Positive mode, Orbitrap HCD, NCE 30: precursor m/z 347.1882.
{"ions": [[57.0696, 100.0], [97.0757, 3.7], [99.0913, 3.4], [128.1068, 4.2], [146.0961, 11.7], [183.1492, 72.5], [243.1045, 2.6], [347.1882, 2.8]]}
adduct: [M+H]+
formula: C18H23FN4O2
smiles: CC(C)(C)C(=O)N1CCN(Cc2noc(-c3ccc(F)cc3)n2)CC1
